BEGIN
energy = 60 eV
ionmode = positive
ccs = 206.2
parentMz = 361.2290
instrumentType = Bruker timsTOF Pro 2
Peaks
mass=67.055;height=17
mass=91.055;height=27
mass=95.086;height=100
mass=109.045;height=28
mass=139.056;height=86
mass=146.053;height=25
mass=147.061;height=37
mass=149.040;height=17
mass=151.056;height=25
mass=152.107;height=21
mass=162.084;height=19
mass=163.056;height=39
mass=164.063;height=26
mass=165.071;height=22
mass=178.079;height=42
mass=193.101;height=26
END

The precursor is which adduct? [M+H]+
Candidate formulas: C21H29FN2O2 (+1.2 ppm), C13H28N8O4 (-4.5 ppm), C10H29FN8O5 (-7.7 ppm), C13H30F2N4O5 (+9.2 ppm), C18H30F6 (-9.6 ppm); 29 CHNOPSFCl formulas within 10 ppm
What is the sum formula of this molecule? C21H29FN2O2
Informative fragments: 109.045 = fluorobenzyl; 91.055 = benzyl/tropylium
Deduced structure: C1CNCCC12CC(C(=O)N1CCC(c3ccc(OC)c(F)c3)C1C)C2
